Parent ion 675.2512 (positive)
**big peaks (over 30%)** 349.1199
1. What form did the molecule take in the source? [2M+Na]+
2. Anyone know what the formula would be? C15H22N2O4S
3. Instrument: Bruker timsTOF Pro 2
4. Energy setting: 40 eV
5. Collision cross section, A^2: 263.1
